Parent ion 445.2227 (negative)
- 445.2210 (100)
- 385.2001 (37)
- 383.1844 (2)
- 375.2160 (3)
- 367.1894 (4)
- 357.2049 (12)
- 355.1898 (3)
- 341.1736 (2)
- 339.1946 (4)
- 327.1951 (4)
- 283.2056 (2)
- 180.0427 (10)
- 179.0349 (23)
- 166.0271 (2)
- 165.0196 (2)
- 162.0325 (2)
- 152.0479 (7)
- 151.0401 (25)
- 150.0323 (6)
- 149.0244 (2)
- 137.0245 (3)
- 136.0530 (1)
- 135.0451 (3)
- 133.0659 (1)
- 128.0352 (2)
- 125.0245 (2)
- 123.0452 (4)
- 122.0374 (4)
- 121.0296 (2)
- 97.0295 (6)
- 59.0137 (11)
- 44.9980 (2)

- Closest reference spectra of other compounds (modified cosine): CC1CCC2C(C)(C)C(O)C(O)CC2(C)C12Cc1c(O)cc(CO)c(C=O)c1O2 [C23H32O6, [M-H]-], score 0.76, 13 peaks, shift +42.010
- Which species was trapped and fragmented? [M-H]-
- Neutral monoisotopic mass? 446.2305
- Candidate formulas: C25H34O7 (-1.1 ppm), C18H31FN6O6 (+2.4 ppm), C26H30N4O3 (-4.1 ppm); 71 CHNOPSFCl formulas within 5 ppm
- Which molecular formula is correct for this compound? C25H34O7
- Determine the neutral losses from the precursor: C2H4O2 (acetic acid) to 385.2001
- Chemical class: Benzofurans
- Molecular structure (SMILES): C1CC(C)C2(Cc3c(O)cc(CO)c(C=O)c3O2)C2(C)CC(O)C(OC(C)=O)C(C)(C)C12
- Best-known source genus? Stachybotrys
- Instrument: Orbitrap ID-X
- CE: merged NCE 20/60
